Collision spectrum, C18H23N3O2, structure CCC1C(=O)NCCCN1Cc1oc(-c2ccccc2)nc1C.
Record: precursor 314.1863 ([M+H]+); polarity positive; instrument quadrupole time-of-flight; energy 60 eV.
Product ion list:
strong (>30%): 104.050 160.077 [C10H10NO+] 77.039 [C6H5+]
medium (5-30%): 84.081 [C5H10N+] 91.055 172.077 [C11H10NO+] 105.034 98.097 [C6H12N+] 70.066 [C4H8N+]
weak (<5%): 72.081 [C4H10N+] 105.071 144.082 [C10H10N+]
Ion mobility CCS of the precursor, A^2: 175.2
